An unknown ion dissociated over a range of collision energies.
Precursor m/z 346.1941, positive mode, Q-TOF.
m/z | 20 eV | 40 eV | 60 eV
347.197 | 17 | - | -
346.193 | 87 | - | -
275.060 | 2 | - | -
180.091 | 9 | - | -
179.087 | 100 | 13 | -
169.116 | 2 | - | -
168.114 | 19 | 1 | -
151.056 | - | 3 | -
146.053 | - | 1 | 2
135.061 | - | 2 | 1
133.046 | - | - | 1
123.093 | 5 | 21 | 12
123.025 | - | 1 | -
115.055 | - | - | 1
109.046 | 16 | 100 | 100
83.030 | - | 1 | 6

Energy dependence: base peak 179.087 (C11H12FO+) at low CE -> 109.046 (C7H6F+) at high CE.
Which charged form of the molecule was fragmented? [M+H]+
Assigned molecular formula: C19H24FN3O2
Structure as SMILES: Fc1ccc(C(NC(=O)C(C)n2nc(C)cc2C)C2CCCO2)cc1
